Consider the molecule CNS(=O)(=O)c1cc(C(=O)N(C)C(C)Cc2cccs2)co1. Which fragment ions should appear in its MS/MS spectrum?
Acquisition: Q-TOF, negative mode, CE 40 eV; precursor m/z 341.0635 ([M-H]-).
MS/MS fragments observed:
[124.0408,100] "C6H6NO2-"|[109.0167,45]|[248.0706,37]|[248.0766,34] "C13H14NO2S-"
